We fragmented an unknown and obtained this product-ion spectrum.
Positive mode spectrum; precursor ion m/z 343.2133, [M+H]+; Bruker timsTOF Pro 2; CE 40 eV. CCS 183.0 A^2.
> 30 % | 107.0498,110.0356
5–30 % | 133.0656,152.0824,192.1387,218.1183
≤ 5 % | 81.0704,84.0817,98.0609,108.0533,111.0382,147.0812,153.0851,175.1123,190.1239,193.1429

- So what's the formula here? C19H26N4O2
- Any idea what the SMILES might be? CC(C)n1cc(NC(=O)N2CCCCC2Cc2ccc(O)cc2)cn1
